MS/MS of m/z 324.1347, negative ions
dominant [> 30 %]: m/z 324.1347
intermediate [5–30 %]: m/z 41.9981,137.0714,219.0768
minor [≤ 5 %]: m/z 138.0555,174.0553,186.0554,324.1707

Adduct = [M-H]-
Formula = C18H19N3O3
Smiles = c1(NC(=O)C2CC(=O)N(c3ccccc3)C2)onc2c1CCCC2
Instrument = Orbitrap ID-X
Collision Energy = NCE 20
